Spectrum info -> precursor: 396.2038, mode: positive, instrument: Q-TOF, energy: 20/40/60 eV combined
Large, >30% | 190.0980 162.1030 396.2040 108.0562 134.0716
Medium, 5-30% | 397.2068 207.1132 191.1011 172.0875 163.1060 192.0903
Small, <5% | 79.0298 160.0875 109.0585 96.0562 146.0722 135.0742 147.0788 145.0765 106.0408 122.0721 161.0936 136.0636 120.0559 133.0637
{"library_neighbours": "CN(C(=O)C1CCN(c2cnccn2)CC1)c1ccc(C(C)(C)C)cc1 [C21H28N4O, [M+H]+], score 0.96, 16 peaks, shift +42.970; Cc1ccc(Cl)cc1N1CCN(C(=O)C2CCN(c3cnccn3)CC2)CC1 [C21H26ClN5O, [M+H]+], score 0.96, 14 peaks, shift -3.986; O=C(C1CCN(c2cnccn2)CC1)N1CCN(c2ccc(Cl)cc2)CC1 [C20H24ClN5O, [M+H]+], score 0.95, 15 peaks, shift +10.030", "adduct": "[M+H]+", "candidate_formulas": "C15H31Cl2N7O (-0.5 ppm), C21H25N5O3 (+2.0 ppm), C19H22FN9 (-4.3 ppm), C21H25F4N3 (-4.9 ppm); 63 CHNOPSFCl formulas within 10 ppm", "formula": "C21H25N5O3", "smiles": "COc1ccc(NC(=O)C2CCN(c3ncccn3)CC2)cc1N1CCCC1=O"}
